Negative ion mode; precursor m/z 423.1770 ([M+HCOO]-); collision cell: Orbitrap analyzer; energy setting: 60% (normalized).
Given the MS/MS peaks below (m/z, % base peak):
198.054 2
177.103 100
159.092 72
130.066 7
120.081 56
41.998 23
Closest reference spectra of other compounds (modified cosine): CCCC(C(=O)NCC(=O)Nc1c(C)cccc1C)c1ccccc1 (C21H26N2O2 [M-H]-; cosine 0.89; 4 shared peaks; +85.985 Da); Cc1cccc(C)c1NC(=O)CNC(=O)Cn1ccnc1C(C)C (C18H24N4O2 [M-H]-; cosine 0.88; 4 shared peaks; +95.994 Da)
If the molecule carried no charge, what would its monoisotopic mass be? 378.1804
Suggest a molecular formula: C20H22N6O2
Product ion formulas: 177.103 C10H13N2O-, 159.092 C10H11N2-, 120.081 C8H10N-
Hallmark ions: 41.998 = cyanate
Write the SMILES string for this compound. Cc1cccc(C)c1NC(=O)CNC(=O)NCc1ccnc(-n2ccnc2)c1
